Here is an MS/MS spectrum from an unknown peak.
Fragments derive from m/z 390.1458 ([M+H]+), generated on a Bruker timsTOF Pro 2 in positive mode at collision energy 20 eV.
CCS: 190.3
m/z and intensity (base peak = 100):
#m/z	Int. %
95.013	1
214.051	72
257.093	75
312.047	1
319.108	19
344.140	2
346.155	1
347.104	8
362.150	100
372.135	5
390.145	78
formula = C22H19N3O4
smiles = O=C(Nc1cccc(C(=O)N2CCNC(=O)C2c2ccccc2)c1)c1ccco1
